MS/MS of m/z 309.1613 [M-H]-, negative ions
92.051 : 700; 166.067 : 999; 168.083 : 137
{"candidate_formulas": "C19H22N2O2 (+1.4 ppm), C13H28Cl2N4 (-1.7 ppm), C16H23FN2O3 (-2.2 ppm), C9H20F2N8O2 (+2.7 ppm); 25 CHNOPSFCl formulas within 10 ppm", "formula": "C19H22N2O2", "smiles": "N(c1ccccc1)c1ccccc1C(=O)NC(C)C1CCCO1", "instrument": "Bruker timsTOF Pro 2", "collision_energy": "60 eV", "ccs": "177.9"}
